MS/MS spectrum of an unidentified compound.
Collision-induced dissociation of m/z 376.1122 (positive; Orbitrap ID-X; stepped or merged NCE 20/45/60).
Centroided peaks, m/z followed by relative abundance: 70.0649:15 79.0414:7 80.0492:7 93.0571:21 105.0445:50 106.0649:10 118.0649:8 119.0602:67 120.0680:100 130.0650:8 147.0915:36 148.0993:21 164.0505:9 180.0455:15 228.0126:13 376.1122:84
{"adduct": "[M+H]+", "formula": "C18H18FN3O3S", "smiles": "O=C1CCc2cc(S(=O)(=O)N3CCCC3c3cccnc3)c(F)cc2N1"}
